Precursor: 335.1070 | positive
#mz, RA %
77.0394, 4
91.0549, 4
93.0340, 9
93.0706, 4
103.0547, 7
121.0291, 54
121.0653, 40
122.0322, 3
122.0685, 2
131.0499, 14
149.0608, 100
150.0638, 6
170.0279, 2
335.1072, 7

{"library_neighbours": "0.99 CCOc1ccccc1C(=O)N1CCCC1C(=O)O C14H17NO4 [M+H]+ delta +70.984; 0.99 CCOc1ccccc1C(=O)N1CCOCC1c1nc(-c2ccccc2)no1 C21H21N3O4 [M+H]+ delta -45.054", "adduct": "[M+H]+", "candidate_formulas": "C9H24ClN4O3PS (+0.6 ppm), C24H14O2 (+1.0 ppm), C16H18N2O4S (+3.0 ppm), C13H14N6O5 (-8.5 ppm), C10H23O10P (-9.5 ppm); 90 CHNOPSFCl formulas within 10 ppm", "formula": "C16H18N2O4S", "fragments": "149.0608 C9H9O2+; 131.0499 C9H7O+; 121.0653 C8H9O+; 121.0291 C7H5O2+; 93.0340 C6H5O+", "diagnostic_ions": "77.0394 = phenyl", "smiles": "CCOC(=O)c1csc(CNC(=O)c2ccccc2OCC)n1", "instrument": "Bruker timsTOF Pro 2", "collision_energy": "20/40/60 eV combined", "ccs": "178.9"}
